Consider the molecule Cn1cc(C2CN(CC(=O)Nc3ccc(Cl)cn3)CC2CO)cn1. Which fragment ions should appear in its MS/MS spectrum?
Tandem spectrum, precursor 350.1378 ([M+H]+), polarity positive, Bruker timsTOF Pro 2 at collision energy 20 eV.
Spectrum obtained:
[350.1385, 100] (C16H21ClN5O2+); [222.1242, 11] (C11H16N3O2+); [198.0430, 2] (C8H9ClN3O+); [194.1293, 69] (C10H16N3O+); [182.1290, 18] (C9H16N3O+);
[169.0170, 37] (C7H6ClN2O+); [153.1030, 2] (C8H13N2O+)
CCS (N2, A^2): 188.3
